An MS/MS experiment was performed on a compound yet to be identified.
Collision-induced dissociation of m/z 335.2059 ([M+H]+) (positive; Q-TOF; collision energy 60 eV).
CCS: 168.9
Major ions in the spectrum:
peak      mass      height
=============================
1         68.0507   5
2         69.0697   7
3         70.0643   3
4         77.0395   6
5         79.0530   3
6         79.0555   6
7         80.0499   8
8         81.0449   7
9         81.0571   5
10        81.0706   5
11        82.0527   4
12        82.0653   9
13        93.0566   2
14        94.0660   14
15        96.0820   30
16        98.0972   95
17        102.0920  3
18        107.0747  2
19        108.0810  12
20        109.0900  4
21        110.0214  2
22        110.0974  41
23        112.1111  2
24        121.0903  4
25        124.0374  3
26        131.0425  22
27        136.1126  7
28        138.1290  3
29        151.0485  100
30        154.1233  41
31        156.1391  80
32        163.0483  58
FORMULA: C15H25F3N4O
NAME: 1-{4-[({[1-(2,2,2-trifluoroethyl)-1H-imidazol-2-yl]methyl}amino)methyl]piperidin-1-yl}propan-2-ol
SMILES: CC(O)CN1CCC(CNCc2nccn2CC(F)(F)F)CC1
